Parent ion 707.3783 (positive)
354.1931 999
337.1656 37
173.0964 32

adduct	[2M+H]+
formula	C19H23N5O2
fragments	354.1931 C19H24N5O2+; 337.1656 C19H21N4O2+; 173.0964 C12H13O+
smiles	Cc1nnc2n1CC(C(N)=O)N(C(=O)c1ccc(C3CCCC3)cc1)C2
instrument	Bruker timsTOF Pro 2
collision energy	40 eV
ccs	275.0
